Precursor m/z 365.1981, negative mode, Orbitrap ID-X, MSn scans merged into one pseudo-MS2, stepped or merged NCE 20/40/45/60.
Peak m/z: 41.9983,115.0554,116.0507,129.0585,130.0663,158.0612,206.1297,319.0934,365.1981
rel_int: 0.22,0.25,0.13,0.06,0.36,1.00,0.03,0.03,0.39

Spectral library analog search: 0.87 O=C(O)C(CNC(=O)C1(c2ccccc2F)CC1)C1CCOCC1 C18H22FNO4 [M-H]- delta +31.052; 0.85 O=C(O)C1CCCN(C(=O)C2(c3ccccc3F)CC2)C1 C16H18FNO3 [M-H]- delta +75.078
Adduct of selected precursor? [M-H]-
Candidate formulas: C21H26N4O2 (-0.5 ppm), C18H35FO2S2 (-2.4 ppm), C15H32Cl2N6 (-3.2 ppm), C18H27FN4O3 (-3.7 ppm); 20 CHNOPSFCl formulas within 5 ppm
What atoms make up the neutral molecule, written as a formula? C21H26N4O2
Fragmentation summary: 158.0612 C10H8NO-, 130.0663 C9H8N-, 115.0554 C9H7-
Diagnostic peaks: 41.9983 = cyanate
Candidate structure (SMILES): Cn1cc(C(=O)NCCC2C(=O)Nc3ccccc32)c(C2CCCCC2)n1
